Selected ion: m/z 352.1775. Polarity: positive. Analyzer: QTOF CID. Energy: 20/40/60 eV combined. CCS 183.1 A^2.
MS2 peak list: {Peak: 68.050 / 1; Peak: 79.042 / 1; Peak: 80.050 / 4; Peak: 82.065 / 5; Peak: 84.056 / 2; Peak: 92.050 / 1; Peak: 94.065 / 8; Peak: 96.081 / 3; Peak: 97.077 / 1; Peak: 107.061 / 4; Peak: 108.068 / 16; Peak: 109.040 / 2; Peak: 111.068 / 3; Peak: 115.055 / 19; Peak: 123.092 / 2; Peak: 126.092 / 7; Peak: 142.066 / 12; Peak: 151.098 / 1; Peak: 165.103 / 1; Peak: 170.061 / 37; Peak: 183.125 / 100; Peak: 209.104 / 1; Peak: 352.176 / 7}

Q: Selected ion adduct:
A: [M+H]+
Q: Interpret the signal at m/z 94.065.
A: C6H8N+
Q: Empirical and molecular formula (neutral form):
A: C19H21N5O2
Q: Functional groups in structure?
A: amide; methoxy; benzene ring; pyrrolidine
Q: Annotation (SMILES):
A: COC1CN(C(=O)c2c[nH]cc2-c2ccccc2)CC1c1cn(C)nn1
